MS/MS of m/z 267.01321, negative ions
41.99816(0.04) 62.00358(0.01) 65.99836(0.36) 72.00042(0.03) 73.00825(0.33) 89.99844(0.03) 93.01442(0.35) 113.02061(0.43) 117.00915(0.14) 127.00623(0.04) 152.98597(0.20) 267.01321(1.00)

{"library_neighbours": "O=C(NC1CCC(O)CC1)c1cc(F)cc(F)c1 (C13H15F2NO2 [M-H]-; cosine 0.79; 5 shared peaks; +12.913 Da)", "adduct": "[M-H]-", "formula": "C12H7ClF2N2O", "fragments": "152.98597 C6H2ClN2O-; 127.00623 C5H4ClN2-; 117.00915 C6HN2O-; 113.02061 C6H3F2-; 93.01442 C6H2F-; 73.00825 C6H-; 72.00042 C6-; 41.99816 CNO-", "diagnostic_ions": "41.99816 = cyanate", "smiles": "O=C(Nc1ccc(Cl)nc1)c1ccc(F)c(F)c1", "instrument": "Orbitrap ID-X, MSn scans merged into one pseudo-MS2", "collision_energy": "merged NCE 20/40/45/60"}
